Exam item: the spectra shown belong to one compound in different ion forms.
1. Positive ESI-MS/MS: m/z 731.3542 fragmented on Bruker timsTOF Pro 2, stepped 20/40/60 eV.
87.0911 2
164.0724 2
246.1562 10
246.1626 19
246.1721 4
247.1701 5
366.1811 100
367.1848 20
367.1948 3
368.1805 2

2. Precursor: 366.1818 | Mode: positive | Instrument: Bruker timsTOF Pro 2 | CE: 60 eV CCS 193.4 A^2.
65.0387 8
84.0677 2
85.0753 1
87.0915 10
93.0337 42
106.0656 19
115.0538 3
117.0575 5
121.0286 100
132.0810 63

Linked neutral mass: 365.1735 from 731.3542 as [2M+H]+; 365.1745 from 366.1818 as [M+H]+
1. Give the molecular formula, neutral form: C21H23N3O3
2. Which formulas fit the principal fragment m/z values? from the [2M+H]+ precursor, 366.1811 C21H24N3O3+
3. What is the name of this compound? 3-[4-(4-hydroxybenzoyl)piperazin-1-yl]-2,3,4,5-tetrahydro-1H-1-benzazepin-2-one
4. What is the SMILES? O=C1Nc2ccccc2CCC1N1CCN(C(=O)c2ccc(O)cc2)CC1
